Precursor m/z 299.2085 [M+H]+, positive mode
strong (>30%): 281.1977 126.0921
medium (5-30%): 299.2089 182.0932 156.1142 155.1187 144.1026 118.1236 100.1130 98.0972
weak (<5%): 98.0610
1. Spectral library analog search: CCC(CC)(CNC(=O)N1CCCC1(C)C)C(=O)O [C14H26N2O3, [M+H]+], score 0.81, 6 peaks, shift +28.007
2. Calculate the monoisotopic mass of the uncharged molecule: 298.2005
3. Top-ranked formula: C14H26N4O3
4. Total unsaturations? 4
5. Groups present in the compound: alcohol; urea
6. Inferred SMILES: CCN(CC(C)(C)O)C(=O)NCc1noc(C(C)(C)C)n1
7. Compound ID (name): 1-[(5-tert-butyl-1,2,4-oxadiazol-3-yl)methyl]-3-ethyl-3-(2-hydroxy-2-methylpropyl)urea
8. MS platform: Bruker timsTOF Pro 2
9. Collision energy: 20 eV
10. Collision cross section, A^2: 175.5
